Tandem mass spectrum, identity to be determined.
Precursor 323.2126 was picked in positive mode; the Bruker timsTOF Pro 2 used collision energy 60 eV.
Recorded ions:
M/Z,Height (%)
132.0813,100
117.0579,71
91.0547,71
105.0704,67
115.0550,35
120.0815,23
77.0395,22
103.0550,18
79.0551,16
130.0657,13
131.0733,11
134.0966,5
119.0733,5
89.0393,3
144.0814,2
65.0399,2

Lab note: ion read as [M+H]+, so M = 323.2126 - 1.0073 = 322.2053 Da.
formula_candidates=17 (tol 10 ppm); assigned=C21H26N2O; error=+2.5 ppm; rdbe=10
How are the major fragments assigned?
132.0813 C9H10N+, loss of C12H17NO
117.0579 C8H7N+, loss of C13H20NO
115.0550 C9H7+, loss of C12H20N2O
105.0704 C8H9+, loss of C13H18N2O
91.0547 C7H7+, loss of C14H20N2O; benzyl/tropylium
Substructure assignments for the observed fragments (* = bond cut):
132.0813 *c1cccc2c1CCN(*)C2
115.0550 *CCC(*)c1ccccc1
105.0704 *C(C)c1ccccc1
91.0547 *C(*)c1ccccc1
These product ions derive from CC(=O)Nc1cccc2c1CCN(CCC(C)c1ccccc1)C2, molecular formula C21H26N2O.
